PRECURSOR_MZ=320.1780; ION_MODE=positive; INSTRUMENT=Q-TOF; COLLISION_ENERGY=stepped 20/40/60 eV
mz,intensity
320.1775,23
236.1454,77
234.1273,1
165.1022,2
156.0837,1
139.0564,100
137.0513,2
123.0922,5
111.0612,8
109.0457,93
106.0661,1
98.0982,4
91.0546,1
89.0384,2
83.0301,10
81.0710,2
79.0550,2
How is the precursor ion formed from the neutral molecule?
[M+H]+
Which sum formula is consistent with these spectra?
C17H22FN3O2
Precursor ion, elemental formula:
C17H23FN3O2+
Give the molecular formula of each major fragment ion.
236.1454 C14H19FNO+, 139.0564 C8H8FO+, 111.0612 C7H8F+, 109.0457 C7H6F+, 83.0301 C5H4F+
Single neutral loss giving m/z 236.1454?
C3H4N2O
Telltale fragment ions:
109.0457 = fluorobenzyl
Which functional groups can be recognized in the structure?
methoxy; secondary amine; benzene ring; aryl fluoride
Report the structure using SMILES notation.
COc1ccc(F)cc1CNC1(c2noc(C)n2)CCCCC1
